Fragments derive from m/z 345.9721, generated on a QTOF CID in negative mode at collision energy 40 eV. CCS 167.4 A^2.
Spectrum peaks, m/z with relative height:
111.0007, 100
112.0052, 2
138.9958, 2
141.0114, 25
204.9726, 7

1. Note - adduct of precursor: [M-H]-
2. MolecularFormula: C13H11Cl2NO4S
3. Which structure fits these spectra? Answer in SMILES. COc1ccc(Cl)cc1S(=O)(=O)Nc1cc(Cl)ccc1O
